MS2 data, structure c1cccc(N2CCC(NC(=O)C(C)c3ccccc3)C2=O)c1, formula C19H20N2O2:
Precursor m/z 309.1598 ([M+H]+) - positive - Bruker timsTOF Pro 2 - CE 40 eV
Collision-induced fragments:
**strong [>30%]** 105.0704; 106.0655
**medium [5-30%]** 77.0386; 79.0542; 103.0547; 160.0761; 177.1025
**weak [<5%]** 104.0498; 132.0815; 159.0919
CCS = 175.6
